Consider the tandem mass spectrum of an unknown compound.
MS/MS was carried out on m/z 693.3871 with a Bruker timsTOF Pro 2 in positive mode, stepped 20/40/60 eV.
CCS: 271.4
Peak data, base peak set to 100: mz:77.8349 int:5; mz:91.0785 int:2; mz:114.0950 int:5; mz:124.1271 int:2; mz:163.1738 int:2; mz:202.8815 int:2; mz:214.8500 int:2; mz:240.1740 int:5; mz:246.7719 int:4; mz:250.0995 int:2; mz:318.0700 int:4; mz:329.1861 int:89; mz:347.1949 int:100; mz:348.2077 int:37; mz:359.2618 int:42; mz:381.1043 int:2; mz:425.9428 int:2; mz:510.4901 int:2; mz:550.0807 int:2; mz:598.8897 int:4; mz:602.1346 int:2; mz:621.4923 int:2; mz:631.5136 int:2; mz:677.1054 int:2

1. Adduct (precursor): [2M+H]+
2. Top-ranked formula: C19H26N2O4
3. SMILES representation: Cc1cc(C)c(C(=O)O)cc1NC(=O)C1CCN(C(=O)C(C)C)CC1
